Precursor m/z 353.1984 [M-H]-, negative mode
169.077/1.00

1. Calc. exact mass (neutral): 354.2056
2. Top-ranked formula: C20H26N4O2
3. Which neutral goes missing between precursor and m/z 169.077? C9H16N2O2
4. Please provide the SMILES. Cc1nc(-c2ccccc2)ncc1C(=O)NCC(C)(C)N1CCOCC1
5. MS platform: Bruker timsTOF Pro 2
6. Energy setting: 40 eV
7. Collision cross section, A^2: 204.9
